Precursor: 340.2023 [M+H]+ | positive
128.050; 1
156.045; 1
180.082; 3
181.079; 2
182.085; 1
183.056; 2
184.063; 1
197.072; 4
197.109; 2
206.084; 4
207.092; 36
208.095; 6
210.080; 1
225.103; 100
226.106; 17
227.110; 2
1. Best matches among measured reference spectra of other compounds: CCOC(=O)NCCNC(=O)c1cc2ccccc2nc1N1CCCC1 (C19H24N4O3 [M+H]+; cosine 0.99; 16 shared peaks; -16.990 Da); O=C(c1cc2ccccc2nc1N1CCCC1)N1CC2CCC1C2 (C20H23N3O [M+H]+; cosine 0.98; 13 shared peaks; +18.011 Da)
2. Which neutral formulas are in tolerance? C20H25N3O2 (+1.0 ppm), C18H30NO3P (-3.9 ppm), C14H27F2N3O4 (-5.7 ppm), C18H24F3N3 (+8.2 ppm); 29 CHNOPSFCl formulas within 10 ppm
3. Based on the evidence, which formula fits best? C20H25N3O2
4. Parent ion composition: C20H26N3O2+
5. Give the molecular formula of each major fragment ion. 225.103 C14H13N2O+, 207.092 C14H11N2+, 206.084 C14H10N2+, 197.072 C12H9N2O+, 180.082 C13H10N+
6. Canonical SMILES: COC1CCN(C(=O)c2cc3ccccc3nc2N2CCCC2)CC1
7. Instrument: Bruker timsTOF Pro 2
8. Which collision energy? 40 eV
9. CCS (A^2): 185.5
